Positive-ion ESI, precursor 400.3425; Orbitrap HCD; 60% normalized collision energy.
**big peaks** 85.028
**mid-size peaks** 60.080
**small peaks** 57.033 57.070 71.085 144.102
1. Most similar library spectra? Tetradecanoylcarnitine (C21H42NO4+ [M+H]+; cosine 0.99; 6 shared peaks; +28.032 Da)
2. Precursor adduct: [M]+
3. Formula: C23H46NO4+
4. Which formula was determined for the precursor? C23H46NO4+
5. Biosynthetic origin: Fatty acids; Fatty esters; Fatty acyl carnitines
6. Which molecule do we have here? Palmitoylcarnitine
7. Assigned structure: CCCCCCCCCCCCCCCC(=O)OC(CC(=O)O)C[N+](C)(C)C
8. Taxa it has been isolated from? Homo sapiens
